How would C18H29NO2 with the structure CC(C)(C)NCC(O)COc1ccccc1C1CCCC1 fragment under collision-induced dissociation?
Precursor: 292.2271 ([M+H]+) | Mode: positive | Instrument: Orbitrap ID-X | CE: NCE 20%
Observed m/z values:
mz,intensity,formula
57.070,2,C4H9+
74.060,7,C3H8NO+
133.065,4,C9H9O+
168.102,5,C9H14NO2+
201.127,6,C14H17O+
236.164,100,C14H22NO2+
292.227,50,C18H30NO2+
